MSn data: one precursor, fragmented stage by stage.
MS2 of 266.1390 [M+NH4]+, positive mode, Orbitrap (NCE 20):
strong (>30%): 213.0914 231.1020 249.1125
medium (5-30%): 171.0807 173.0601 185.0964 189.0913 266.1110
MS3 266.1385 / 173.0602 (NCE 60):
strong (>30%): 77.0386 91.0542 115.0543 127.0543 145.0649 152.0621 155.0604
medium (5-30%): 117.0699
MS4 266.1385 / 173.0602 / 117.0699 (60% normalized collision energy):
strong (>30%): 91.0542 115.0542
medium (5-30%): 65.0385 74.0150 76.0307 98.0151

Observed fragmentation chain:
C14H20NO4+, minus C3H11NO2 gives C11H9O2+, minus C2O2 gives C9H9+
FORMULA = C14H16O4
CLASS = Benzopyrans / 2-benzopyrans
SMILES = CC(=O)CCCC1Cc2cccc(O)c2C(=O)O1
NAME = 3-(4-Oxopentyl)-8-hydroxy-3,4-dihydro-1H-2-benzopyran-1-one
MAIN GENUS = Penicillium
